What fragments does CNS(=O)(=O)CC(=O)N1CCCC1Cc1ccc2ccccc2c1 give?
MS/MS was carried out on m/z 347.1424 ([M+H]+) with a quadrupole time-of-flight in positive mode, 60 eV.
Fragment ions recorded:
SHORT [up to 5%]: m/z 191.0853 [C15H11+], 206.0970 [C15H12N+], 128.0625 [C10H8+], 210.1296
MEDIUM [5 to 30%]: m/z 165.0705 [C13H9+], 115.0546, 166.0776 [C13H10+], 70.0653 [C4H8N+], 167.0829, 179.0860 [C14H11+], 178.0780 [C14H10+], 153.0701 [C12H9+], 180.0893, 152.0621 [C12H8+], 155.0850
TALL [over 30%]: m/z 141.0704 [C11H9+]
